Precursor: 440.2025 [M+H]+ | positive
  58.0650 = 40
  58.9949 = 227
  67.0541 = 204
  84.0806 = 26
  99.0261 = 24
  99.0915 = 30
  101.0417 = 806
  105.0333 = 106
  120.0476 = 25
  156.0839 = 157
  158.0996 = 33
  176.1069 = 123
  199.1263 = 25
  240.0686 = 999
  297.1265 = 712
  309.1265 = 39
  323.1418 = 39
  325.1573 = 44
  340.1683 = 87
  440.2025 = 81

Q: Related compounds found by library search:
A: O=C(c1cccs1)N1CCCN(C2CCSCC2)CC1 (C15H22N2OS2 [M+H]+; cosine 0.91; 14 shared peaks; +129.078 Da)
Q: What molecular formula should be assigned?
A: C21H33N3O3S2
Q: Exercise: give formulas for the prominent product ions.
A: 297.1265 C14H21N2O3S+; 240.0686 C11H14NO3S+; 101.0417 C5H9S+
Q: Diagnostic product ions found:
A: 105.0333 = benzoyl
Q: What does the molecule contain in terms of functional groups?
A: amide, tertiary amine, sulfonamide, thioether, benzene ring
Q: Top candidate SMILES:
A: O=S(=O)(c1ccc(C(=O)N2CCCN(C3CCSCC3)CC2)cc1)N(CC)CC
Q: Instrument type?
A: Orbitrap ID-X
Q: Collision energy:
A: NCE 45
